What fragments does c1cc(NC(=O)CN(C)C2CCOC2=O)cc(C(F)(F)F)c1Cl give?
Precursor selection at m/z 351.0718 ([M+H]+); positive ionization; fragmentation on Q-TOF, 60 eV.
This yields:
**abundant [> 30 %]** 128.0714; 72.0812; 100.0763; 100.0401
**less abundant [5–30 %]** 70.0654; 208.0144
**low abundance [≤ 5 %]** 82.0660
CCS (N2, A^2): 176.8
